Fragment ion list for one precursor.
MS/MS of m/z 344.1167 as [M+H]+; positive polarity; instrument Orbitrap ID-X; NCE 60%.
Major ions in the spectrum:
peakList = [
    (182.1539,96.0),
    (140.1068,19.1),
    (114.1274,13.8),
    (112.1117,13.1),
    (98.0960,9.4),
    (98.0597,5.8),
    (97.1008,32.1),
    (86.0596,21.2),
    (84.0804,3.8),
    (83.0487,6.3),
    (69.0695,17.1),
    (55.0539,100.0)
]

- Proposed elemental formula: C17H23Cl2NO2
- Structure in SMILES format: CC1CC(C)CN(C(=O)CCCOc2ccc(Cl)cc2Cl)C1
